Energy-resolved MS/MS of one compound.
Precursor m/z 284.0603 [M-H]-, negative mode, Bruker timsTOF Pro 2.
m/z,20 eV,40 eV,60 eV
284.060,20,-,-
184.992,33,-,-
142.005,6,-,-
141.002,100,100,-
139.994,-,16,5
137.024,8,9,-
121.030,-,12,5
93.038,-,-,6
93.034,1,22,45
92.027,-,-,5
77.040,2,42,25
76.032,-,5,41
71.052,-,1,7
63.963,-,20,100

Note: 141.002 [C6H5O2S-] is the top peak at low CE, replaced by 63.963 [O2S-] once the energy is high.
- MS2 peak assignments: 184.992 C7H5O4S-; 141.002 C6H5O2S-; 139.994 C6H4O2S-; 121.030 C7H5O2-; 93.034 C6H5O-; 77.040 C6H5-; 76.032 C6H4-; 63.963 O2S-
- What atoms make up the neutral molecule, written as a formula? C12H15NO5S
- Annotation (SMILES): CCC1(O)CN(S(=O)(=O)c2ccc(C(=O)O)cc2)C1
